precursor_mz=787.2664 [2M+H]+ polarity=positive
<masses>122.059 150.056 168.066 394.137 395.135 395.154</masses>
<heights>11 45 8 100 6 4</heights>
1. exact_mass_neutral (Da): 393.1300
2. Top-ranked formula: C19H18F3N3O3
3. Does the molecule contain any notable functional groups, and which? amide; lactam; methoxy; benzene ring; pyridine; piperazine; trifluoromethyl
4. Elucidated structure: COc1cc(C)cnc1C(=O)N1CCNC(=O)C1c1ccc(C(F)(F)F)cc1
5. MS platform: Bruker timsTOF Pro 2
6. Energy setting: 40 eV
7. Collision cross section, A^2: 271.1
